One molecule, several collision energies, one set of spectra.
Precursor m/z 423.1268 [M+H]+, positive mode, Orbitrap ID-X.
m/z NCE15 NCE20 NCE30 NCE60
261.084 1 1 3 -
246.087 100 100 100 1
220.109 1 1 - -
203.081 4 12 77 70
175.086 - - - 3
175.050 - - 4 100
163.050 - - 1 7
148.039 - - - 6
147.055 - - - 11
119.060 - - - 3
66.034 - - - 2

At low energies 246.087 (C12H12N3O3+) dominates the spectrum; 175.050 (C9H7N2O2+) does so at high energies.
FORMULA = C19H17F3N4O4
SMILES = O=C(NCCCn1nc(-c2ccco2)ccc1=O)Nc1ccc(OC(F)(F)F)cc1
